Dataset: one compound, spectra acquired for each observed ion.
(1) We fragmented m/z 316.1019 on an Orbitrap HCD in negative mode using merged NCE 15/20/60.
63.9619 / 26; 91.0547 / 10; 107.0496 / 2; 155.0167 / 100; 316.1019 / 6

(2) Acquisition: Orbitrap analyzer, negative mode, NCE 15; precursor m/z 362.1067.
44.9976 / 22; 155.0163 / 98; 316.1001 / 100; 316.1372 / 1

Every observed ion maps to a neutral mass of 317.1092 from 316.1019 as [M-H]-; 317.1085 from 362.1067 as [M+HCOO]-.
1. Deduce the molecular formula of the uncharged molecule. C17H19NO3S
2. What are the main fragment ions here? from the [M+HCOO]- precursor, 316.1001 C17H18NO3S-
3. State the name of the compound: N-phenyl-4-tosylbutanamide
4. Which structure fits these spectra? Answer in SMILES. C(CCS(=O)(=O)c1ccc(C)cc1)C(=O)Nc1ccccc1
